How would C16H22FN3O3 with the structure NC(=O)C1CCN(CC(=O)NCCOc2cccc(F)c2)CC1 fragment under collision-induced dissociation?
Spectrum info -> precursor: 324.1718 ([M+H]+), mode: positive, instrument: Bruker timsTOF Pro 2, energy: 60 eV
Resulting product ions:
(77.0391,6) = C6H5+; (79.0544,3) = C6H7+; (80.0495,6) = C5H6N+; (81.0578,7) = C5H7N+; (82.0662,3) = C5H8N+; (84.0811,7) = C5H10N+; (93.0576,3) = C6H7N+; (94.0655,26) = C6H8N+; (95.0741,26) = C6H9N+; (96.0812,100) = C6H10N+; (98.0605,67) = C5H8NO+; (106.0664,4); (108.0807,3) = C7H10N+; (109.0466,3) = C7H6F+; (112.0763,43) = C6H10NO+; (123.0925,4); (124.0761,16) = C7H10NO+; (139.0557,4) = C8H8FO+; (141.1031,73) = C7H13N2O+; (168.0816,3) = C9H11FNO+
Collision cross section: 177.2
